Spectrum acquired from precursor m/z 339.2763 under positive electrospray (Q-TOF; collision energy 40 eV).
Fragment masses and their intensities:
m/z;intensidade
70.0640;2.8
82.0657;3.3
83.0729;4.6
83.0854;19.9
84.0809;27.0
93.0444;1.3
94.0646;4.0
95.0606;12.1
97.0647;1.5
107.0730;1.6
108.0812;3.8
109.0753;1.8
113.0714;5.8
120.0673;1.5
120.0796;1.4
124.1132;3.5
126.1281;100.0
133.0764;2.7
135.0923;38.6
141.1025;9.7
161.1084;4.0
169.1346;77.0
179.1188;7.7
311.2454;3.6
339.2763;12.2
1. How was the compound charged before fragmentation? [M+H]+
2. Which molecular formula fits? C18H34N4O2
3. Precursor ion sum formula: C18H35N4O2+
4. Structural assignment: C(=O)(NC1CCN(C)CC1(C)C)C(=O)N1CCC(N(CC)CC)C1
5. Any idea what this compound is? 2-[3-(diethylamino)pyrrolidin-1-yl]-2-oxo-N-(1,3,3-trimethylpiperidin-4-yl)acetamide
